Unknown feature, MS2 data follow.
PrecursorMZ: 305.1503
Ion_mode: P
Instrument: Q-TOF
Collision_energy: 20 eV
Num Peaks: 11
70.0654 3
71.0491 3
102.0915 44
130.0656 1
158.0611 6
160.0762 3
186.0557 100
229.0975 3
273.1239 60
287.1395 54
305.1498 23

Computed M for [M+H]+: 305.1503 - 1.0073 = 304.1430
29 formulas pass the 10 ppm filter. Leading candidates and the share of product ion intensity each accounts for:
C9H20N8O2S +0.1 ppm, 95%
C8H22ClFN6O3 +1.4 ppm, 94%
C16H20N2O4 +2.4 ppm, 98%
C14H22F2N2OS +3.1 ppm, 59%
Formula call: C16H20N2O4 | +2.4 ppm | RDBE 8
MS2 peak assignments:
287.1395 C16H19N2O3+, loss of water (H2O)
273.1239 C15H17N2O3+, loss of methanol (CH4O)
186.0557 C11H8NO2+, loss of C5H13NO2
158.0611 C10H8NO+, loss of C6H13NO3
102.0915 C5H12NO+, loss of C11H9NO3
Match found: C16H20N2O4 / COCC(O)CN(C)C(=O)c1ncoc1-c1ccc(C)cc1
